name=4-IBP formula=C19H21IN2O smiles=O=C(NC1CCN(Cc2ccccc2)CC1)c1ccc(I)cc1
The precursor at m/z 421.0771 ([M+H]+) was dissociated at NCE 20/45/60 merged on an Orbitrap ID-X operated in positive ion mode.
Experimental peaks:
  65.038; 3
  82.065; 5
  91.054; 100
  174.128; 17
  230.931; 6
  421.078; 12
